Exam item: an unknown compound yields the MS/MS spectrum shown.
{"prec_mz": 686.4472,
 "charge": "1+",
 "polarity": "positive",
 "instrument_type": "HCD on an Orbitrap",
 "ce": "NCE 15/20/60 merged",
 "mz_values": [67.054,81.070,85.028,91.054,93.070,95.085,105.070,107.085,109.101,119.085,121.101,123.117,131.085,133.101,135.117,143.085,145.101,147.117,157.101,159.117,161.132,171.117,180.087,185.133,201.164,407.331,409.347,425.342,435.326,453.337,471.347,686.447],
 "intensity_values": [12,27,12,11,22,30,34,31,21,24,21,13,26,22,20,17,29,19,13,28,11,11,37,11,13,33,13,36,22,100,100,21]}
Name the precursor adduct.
[M+NH4]+
What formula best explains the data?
C36H60O11
SMILES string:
C(=O)(OC1OC(CO)C(O)C(O)C1O)C1(C)C(O)CC(O)C23CC24CCC2(C)C(C(C)CCC(O)C(C)(C)O)CCC2(C)C4CCC13
